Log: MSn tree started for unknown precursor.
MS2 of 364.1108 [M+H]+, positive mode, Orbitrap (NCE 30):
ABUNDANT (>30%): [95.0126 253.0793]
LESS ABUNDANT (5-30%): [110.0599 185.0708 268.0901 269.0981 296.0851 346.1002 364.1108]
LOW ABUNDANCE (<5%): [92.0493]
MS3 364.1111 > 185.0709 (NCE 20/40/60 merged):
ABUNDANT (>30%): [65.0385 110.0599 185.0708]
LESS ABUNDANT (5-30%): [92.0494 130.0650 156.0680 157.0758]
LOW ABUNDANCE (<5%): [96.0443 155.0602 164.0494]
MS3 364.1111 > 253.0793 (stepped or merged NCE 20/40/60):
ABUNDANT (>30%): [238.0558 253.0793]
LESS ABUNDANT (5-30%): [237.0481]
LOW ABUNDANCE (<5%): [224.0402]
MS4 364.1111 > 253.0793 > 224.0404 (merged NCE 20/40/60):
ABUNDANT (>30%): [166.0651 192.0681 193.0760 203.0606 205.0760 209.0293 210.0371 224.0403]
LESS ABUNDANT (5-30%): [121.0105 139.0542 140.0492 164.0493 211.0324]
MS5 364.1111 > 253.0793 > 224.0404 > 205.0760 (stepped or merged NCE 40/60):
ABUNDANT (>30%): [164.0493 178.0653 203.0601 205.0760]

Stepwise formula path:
C20H18N3O2S+ -(C9H9NOS)-> C11H9N2O+
C20H18N3O2S+ -(C5H5NO2)-> C15H13N2S+ -(C2H5)-> C13H8N2S+
FORMULA	C20H17N3O2S
SMILES	CCc1ccc2nc(N(Cc3ccccn3)C(=O)c3ccco3)sc2c1
